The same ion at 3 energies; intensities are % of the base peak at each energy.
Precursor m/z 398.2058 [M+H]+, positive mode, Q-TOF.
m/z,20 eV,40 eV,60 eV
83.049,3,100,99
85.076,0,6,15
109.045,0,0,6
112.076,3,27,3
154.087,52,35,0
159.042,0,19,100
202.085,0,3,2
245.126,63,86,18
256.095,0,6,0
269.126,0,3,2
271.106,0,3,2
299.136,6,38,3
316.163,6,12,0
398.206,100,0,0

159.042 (C8H6F3+) becomes the base peak at high energy, while 398.206 (C20H27F3N3O2+) holds that role at low energy.
FRAGMENTS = 316.163 C15H21F3N3O+, 299.136 C15H18F3N2O+, 245.126 C12H16F3N2+, 159.042 C8H6F3+, 154.087 C8H12NO2+, 112.076 C6H10NO+, 85.076 C4H9N2+, 83.049 C5H7O+
FORMULA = C20H26F3N3O2
SMILES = CC1CC1C(=O)NCCC(=O)N1CCN(Cc2ccc(C(F)(F)F)cc2)CC1
NAME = 2-methyl-N-[3-oxo-3-(4-{[4-(trifluoromethyl)phenyl]methyl}piperazin-1-yl)propyl]cyclopropane-1-carboxamide
